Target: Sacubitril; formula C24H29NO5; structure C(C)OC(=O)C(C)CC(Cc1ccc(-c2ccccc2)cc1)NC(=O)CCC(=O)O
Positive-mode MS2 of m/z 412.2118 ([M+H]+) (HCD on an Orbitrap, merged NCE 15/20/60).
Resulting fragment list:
# ABUNDANT (30-100%)
178.0777 [C14H10+], 193.1012 [C15H13+], 266.1543 [C18H20NO+]
# LESS ABUNDANT (5-30%)
69.0696 [C5H9+], 98.0598 [C5H8NO+], 165.0698 [C13H9+], 167.0855 [C13H11+], 179.0855 [C14H11+], 348.1596 [C22H22NO3+], 366.1699 [C22H24NO4+], 412.2119 [C24H30NO5+]
# LOW ABUNDANCE (0-5%)
101.0231 [C4H5O3+], 221.1329 [C17H17+], 231.1175 [C18H15+], 249.1278 [C18H17O+], 320.1651 [C21H22NO2+]
